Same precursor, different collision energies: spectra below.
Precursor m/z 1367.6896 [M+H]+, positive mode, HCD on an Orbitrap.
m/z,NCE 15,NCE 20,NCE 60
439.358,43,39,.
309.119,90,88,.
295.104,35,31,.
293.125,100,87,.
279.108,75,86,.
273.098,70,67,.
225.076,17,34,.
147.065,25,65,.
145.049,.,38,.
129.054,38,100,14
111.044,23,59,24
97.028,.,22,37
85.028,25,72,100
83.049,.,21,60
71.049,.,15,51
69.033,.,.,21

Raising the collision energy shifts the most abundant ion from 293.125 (C12H21O8+) to 85.028 (C4H5O2+).
1. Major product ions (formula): 309.119 C12H21O9+, 295.104 C11H19O9+, 293.125 C12H21O8+, 279.108 C11H19O8+, 273.098 C12H17O7+, 147.065 C6H11O4+, 145.049 C6H9O4+, 129.054 C6H9O3+
2. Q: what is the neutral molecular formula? C65H106O30
3. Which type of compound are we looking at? Lipids and lipid-like molecules > Prenol lipids
4. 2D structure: CC1OC(OC2C(CO)OC(OCC3OC(OC(=O)C45CCC(C)(C)CC4C4=CCC6C7(C)CCC(OC8OCC(O)C(O)C8OC8OC(CO)C(O)C(O)C8OC8OC(C)C(O)C(O)C8O)C(C)(C)C7CCC6(C)C4(C)CC5)C(O)C(O)C3O)C(O)C2O)C(O)C(O)C1O
5. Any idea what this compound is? Raddeanoside R8
